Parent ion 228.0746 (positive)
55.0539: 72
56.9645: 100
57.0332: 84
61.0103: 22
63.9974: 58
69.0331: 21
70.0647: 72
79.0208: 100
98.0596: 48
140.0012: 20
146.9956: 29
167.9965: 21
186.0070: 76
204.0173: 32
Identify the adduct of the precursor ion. [M+Na]+. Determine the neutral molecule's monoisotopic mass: 205.0851. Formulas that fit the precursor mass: C10H11N3O2 (+1.2 ppm), C7H12FN3O3 (-4.3 ppm). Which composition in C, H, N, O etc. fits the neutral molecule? C10H11N3O2. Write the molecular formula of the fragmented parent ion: C10H11N3NaO2+. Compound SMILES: Cc1cc(C)n2nc(C)c(C(=O)O)c2n1. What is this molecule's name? 2,5,7-trimethylpyrazolo[1,5-a]pyrimidine-3-carboxylic acid. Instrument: Orbitrap ID-X. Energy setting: 60% (normalized).
